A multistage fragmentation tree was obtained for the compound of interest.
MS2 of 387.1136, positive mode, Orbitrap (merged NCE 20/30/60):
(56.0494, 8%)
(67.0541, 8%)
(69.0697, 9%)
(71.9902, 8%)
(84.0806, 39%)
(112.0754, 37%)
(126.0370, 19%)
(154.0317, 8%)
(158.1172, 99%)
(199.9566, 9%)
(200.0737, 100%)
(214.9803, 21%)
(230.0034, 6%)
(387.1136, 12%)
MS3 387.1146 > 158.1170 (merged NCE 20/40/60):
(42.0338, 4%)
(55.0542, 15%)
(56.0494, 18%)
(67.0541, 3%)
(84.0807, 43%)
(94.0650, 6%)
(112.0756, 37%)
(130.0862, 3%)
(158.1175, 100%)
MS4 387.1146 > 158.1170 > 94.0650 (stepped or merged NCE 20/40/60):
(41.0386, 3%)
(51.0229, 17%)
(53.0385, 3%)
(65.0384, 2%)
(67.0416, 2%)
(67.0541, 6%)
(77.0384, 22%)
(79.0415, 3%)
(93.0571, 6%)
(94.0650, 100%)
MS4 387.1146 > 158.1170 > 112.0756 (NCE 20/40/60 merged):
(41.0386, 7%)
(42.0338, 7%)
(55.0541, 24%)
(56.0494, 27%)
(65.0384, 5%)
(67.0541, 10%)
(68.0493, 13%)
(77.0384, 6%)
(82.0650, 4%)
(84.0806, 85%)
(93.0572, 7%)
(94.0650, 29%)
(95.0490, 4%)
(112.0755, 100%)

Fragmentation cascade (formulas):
C17H24ClN2O4S+ -(C9H8ClNO2S)-> C8H16NO2+ -(C2H8O2)-> C6H8N+
C17H24ClN2O4S+ -(C9H8ClNO2S)-> C8H16NO2+ -(C2H6O)-> C6H10NO+
Adduct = [M+H]+
Formula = C17H23ClN2O4S
Smiles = CCOC(=O)C1CCN(C(=S)Nc2cc(OC)c(Cl)cc2OC)CC1
